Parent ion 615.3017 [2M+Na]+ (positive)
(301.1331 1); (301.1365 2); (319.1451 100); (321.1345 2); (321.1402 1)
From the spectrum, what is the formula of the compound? C15H24N2O2S. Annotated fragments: 319.1451 C15H24N2NaO2S+. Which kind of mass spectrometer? Bruker timsTOF Pro 2. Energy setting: 60 eV. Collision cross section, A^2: 253.8.
